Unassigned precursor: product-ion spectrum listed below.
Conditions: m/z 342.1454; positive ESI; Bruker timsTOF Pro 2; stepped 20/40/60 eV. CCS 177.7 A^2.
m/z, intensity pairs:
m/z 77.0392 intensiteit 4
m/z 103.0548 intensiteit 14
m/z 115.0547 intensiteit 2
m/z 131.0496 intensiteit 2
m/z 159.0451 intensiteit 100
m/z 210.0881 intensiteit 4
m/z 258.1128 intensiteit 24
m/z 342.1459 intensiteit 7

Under [M+H]+, neutral M equals 342.1454 - 1.0073 = 341.1381 Da.
Tolerance 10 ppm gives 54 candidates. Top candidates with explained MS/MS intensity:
C11H19N9O2S -0.3 ppm, 100%
C18H19N3O4 +1.7 ppm, 100%
C13H20ClN7O2 +4.2 ppm, 100%
Tie-break: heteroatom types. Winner C18H19N3O4 (+1.7 ppm, RDBE 11); runner-up C11H19N9O2S needs more element kinds.
Diagnostic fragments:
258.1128 C15H16NO3+, loss of C3H4N2O
210.0881 C9H12N3O3+, loss of C9H8O
159.0451 C10H7O2+, loss of C8H13N3O2
103.0548 C8H7+, loss of C10H13N3O4
77.0392 C6H5+, loss of C12H15N3O4; phenyl
Substructure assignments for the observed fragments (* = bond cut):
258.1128 *C1CC(OC)CN1C(=O)c1oc2ccccc2c1C
210.0881 *C(=O)N1CC(OC)CC1c1nc(C)no1
159.0451 *C(=O)c1oc2ccccc2c1C
Annotation: COC1CC(c2nc(C)no2)N(C(=O)c2oc3ccccc3c2C)C1, C18H19N3O4
